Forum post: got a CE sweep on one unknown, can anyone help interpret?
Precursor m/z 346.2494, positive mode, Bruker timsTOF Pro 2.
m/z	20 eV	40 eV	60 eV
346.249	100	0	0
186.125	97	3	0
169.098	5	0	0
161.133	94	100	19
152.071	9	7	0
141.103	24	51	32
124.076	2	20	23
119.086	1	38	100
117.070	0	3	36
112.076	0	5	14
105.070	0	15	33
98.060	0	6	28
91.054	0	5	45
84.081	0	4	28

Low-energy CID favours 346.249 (C20H32N3O2+), whereas high-energy CID favours 119.086 (C9H11+).
Question: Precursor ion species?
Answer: [M+H]+
Question: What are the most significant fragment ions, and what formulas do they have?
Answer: 186.125 C8H16N3O2+, 161.133 C12H17+, 141.103 C7H13N2O+, 124.076 C7H10NO+, 119.086 C9H11+, 117.070 C9H9+, 112.076 C6H10NO+, 105.070 C8H9+
Question: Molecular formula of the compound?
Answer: C20H31N3O2
Question: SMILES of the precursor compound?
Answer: CC(C)Cc1ccc(C(C)NC(=O)CN2CCCC(C(N)=O)C2)cc1
